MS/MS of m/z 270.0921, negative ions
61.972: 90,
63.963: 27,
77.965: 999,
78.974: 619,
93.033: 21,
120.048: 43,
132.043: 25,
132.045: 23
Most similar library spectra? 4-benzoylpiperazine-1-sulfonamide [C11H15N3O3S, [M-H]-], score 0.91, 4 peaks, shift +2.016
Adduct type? [M-H]-
Monoisotopic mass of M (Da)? 271.0991
Formula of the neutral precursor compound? C11H17N3O3S
Major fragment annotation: 78.974 HNO2S-; 77.965 NO2S-; 61.972 NOS-
Rings/DBs: 5
What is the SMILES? c1(OC)cccc(N2CCN(S(N)(=O)=O)CC2)c1
Instrument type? Bruker timsTOF Pro 2
Which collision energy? 40 eV
CCS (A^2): 167.0
